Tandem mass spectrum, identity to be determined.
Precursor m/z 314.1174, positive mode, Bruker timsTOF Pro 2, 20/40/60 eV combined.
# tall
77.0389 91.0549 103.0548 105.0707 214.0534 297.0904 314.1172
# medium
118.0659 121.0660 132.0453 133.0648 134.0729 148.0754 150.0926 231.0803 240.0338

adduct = [M+H]+
formula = C13H19N3O4S
smiles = c1c(CCNC(=O)NCC=C)ccc(OC)c1S(N)(=O)=O
